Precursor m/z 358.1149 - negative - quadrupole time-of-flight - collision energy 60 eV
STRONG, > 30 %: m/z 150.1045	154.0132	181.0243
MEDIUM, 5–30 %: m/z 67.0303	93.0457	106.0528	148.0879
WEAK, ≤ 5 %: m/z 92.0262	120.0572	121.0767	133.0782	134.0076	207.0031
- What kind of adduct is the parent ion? [M-H]-
- Write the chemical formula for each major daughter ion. 181.0243 C8H6FN2S-; 154.0132 C7H5FNS-; 67.0303 C3H3N2-
- Give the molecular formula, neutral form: C17H18FN5OS
- SMILES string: Cc1cc2sc(NC(=O)N3CCCCC3c3cc[nH]n3)nc2cc1F
